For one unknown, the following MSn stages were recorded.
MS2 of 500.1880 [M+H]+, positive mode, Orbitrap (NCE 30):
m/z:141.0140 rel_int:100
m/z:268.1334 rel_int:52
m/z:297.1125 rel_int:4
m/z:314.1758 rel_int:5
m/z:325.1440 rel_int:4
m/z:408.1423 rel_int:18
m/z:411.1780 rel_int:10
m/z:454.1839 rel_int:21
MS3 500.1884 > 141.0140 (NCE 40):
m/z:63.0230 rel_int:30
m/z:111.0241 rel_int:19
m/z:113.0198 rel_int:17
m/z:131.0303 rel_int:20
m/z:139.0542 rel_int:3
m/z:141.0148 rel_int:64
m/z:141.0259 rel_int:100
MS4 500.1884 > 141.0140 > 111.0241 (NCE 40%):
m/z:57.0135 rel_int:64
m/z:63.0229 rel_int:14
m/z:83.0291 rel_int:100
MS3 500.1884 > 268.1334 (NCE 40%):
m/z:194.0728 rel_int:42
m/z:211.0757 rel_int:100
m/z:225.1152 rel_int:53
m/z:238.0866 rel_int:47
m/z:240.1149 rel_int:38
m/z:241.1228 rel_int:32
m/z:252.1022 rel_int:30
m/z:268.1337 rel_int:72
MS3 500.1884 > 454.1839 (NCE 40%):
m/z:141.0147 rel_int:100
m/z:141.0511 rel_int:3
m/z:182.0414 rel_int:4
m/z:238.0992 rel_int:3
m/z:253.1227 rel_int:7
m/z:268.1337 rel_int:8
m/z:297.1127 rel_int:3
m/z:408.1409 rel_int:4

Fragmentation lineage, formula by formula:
C27H28F2NO6+ -(C10H10F2O4)-> C17H18NO2+
C27H28F2NO6+ -(CH2O2)-> C26H26F2NO4+
What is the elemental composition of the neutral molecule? C27H27F2NO6
2D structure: O=C(NC(Cc1ccc(-c2c(OC)cc(COCC)cc2OC)cc1)C(=O)O)c1c(F)cccc1F
Q: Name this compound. Firategrast
